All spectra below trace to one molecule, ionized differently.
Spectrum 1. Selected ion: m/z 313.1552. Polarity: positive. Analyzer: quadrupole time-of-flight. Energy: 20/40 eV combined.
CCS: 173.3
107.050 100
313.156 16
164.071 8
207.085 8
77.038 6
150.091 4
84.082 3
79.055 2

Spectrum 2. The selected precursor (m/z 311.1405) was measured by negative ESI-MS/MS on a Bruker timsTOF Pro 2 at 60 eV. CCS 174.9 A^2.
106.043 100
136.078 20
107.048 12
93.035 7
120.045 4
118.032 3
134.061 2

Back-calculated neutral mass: 312.1479 from 313.1552 as [M+H]+, 312.1478 from 311.1405 as [M-H]-.
Q: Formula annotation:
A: C18H20N2O3
Q: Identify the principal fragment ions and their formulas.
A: from the [M+H]+ precursor, 164.071 C9H10NO2+; 150.091 C9H12NO+; 107.050 C7H7O+; 77.038 C6H5+
Q: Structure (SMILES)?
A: C1c2ccccc2OC1CNC(=O)N(C)Cc1cccc(O)c1
